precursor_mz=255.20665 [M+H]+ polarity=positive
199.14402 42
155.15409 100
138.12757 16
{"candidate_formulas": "C14H26N2O2 (-0.2 ppm)", "formula": "C14H26N2O2", "fragments": "199.14402 C10H19N2O2+, 155.15409 C9H19N2+, 138.12757 C9H16N+", "neutral_losses": "C4H8 (butene) to 199.14402; C5H8O2 (a Boc group, as isobutene + CO2) to 155.15409", "smiles": "CC(C)(C)OC(=O)N1CCCCC12CCCNC2", "instrument": "Orbitrap ID-X", "collision_energy": "NCE 30"}
